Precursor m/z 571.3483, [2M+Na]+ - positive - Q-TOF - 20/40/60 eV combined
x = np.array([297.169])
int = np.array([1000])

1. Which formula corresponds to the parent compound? C15H22N4O
2. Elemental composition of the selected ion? C30H44N8NaO2+
